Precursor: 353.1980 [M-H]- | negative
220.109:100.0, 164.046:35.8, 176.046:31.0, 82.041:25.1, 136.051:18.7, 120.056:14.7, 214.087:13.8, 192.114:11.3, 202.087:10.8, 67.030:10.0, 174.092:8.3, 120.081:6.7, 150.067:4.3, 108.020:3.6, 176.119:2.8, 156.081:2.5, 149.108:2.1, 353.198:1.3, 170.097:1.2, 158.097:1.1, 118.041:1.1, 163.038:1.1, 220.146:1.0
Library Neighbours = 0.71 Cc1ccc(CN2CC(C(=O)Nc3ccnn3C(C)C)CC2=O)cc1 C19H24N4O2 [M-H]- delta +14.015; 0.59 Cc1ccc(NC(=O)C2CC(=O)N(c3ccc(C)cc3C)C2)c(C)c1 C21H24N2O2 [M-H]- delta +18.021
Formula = C20H26N4O2
Precursor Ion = C20H25N4O2-
Smiles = Cc1cccc(N2CC(C(=O)Nc3ccnn3C(C)(C)C)CC2=O)c1C
Instrument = Orbitrap ID-X
Collision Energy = 45% (normalized)
